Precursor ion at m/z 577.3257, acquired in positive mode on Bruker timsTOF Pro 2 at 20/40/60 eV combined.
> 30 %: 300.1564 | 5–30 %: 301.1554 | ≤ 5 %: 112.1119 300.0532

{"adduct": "[2M+Na]+", "formula": "C16H23NO3", "groups": "amide; alcohol; methoxy; benzene ring", "smiles": "COc1ccccc1C(C)CC(=O)NC1CC(C)(O)C1"}
